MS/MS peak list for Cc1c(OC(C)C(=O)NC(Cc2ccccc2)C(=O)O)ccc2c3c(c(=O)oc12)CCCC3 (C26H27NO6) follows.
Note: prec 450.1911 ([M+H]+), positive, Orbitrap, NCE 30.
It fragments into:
weak (<5%):
192.1020 148.0519 404.1854 175.0994 230.0940
medium (5-30%):
146.0965 231.1017 166.0864 229.1225
strong (>30%):
257.1171 120.0808
